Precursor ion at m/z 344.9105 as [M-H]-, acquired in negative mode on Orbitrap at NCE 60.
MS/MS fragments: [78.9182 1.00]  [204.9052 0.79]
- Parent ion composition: C11H7BrClN2O2S-
- What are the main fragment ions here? 204.9052 C6H3BrClO-, 78.9182 Br-
- Elemental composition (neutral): C11H8BrClN2O2S
- What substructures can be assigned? amide; benzene ring; thiazole; aryl chloride; aryl bromide
- Output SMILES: c1cnc(NC(=O)COc2ccc(Cl)cc2Br)s1
